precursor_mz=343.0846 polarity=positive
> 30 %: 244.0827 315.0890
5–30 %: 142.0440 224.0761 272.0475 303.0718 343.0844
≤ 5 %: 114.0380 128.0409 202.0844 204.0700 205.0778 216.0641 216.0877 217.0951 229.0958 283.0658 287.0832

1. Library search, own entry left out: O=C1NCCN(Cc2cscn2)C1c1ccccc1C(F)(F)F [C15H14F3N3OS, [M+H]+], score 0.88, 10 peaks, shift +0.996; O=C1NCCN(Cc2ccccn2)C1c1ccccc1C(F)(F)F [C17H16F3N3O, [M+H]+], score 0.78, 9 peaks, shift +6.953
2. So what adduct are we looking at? [M+H]+
3. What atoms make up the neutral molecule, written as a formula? C14H13F3N4OS
4. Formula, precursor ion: C14H14F3N4OS+
5. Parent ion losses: CO (carbon monoxide) to 315.0890
6. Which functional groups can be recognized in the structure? lactam; tertiary amine; benzene ring; piperazine; trifluoromethyl
7. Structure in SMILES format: O=C1NCCN(Cc2csnn2)C1c1ccccc1C(F)(F)F
8. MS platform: Bruker timsTOF Pro 2
9. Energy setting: 20 eV
